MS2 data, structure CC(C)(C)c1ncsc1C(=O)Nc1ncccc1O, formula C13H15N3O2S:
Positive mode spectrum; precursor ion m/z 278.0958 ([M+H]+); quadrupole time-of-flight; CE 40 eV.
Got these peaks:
strong (>30%): 113.0425 140.0536 [C7H10NS+] 168.0485 [C8H10NOS+]
medium (5-30%): 79.0543 96.0811 106.0654 107.0733 125.0301 [C6H7NS+] 126.0014 126.0374 [C6H8NS+] 142.0498 150.0379 [C8H8NS+]
CCS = 165.6
